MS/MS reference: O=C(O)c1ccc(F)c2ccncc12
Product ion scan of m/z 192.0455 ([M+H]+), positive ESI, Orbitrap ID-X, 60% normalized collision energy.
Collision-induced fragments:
[75.023, 3] / [91.054, 5] / [101.038, 3] / [119.049, 7] / [121.045, 11] / [123.024, 4] / [126.034, 5] "C9H4N+" / [144.044, 3] "C9H6NO+" /
[146.040, 100] "C9H5FN+" / [147.048, 4] "C9H6FN+" / [148.056, 24] "C9H7FN+" / [164.051, 10] "C9H7FNO+" / [174.035, 13] "C10H5FNO+" / [192.046, 6] "C10H7FNO2+"
